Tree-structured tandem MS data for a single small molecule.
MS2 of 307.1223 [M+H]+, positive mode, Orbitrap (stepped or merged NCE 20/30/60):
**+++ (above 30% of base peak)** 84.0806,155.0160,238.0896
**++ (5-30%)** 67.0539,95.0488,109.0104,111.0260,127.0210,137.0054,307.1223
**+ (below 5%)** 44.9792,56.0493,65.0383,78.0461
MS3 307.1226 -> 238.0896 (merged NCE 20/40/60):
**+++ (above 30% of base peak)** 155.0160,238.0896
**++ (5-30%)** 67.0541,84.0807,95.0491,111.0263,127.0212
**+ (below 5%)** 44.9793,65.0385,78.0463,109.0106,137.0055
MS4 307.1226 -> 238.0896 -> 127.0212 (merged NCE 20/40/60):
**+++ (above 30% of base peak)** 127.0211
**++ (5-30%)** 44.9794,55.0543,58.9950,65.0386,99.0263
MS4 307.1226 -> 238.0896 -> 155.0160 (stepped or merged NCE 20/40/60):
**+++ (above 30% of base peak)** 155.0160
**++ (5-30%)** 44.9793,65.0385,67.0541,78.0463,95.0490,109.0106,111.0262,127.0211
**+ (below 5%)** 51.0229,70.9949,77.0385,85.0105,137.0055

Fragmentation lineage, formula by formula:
C14H19N4O2S+ -(C2H3N3)-> C12H16NO2S+ -(C6H9NO)-> C6H7OS+
C14H19N4O2S+ -(C2H3N3)-> C12H16NO2S+ -(C5H9N)-> C7H7O2S+
formula	C14H18N4O2S
smiles	Cc1sc(C(=O)O)cc1CN1CCCC(n2cncn2)C1
